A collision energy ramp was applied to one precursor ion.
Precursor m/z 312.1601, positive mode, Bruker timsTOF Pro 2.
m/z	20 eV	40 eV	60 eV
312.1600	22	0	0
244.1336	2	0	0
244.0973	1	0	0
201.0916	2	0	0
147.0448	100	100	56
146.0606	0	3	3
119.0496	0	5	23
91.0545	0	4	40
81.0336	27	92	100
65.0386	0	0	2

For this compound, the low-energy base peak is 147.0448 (C9H7O2+) and the high-energy base peak is 81.0336 (C5H5O+).
{"adduct": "[M+H]+", "formula": "C19H21NO3", "smiles": "O=C(c1ccc2c(c1)CCO2)N(Cc1ccco1)C1CCCC1", "name": "N-cyclopentyl-N-[(furan-2-yl)methyl]-2,3-dihydro-1-benzofuran-5-carboxamide"}
